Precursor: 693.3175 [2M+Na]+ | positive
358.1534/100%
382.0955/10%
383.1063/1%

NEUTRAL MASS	335.1634
FORMULA	C20H21N3O2
INSTRUMENT	Bruker timsTOF Pro 2
COLLISION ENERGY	40 eV
CCS	257.3
